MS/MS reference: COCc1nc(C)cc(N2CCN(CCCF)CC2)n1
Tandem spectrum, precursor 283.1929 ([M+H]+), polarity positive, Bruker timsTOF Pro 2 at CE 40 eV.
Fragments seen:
+++, above 30% of base peak: 148.087 [C8H10N3+] / 149.095 / 180.113 [C9H14N3O+] / 206.129 [C11H16N3O+]
++, 5-30%: 104.087 [C5H11FN+] / 107.061 [C6H7N2+] / 128.087 [C7H11FN+] / 135.081 / 162.103 [C9H12N3+] / 174.103 [C10H12N3+] / 175.109 / 283.193 [C14H24FN4O+]
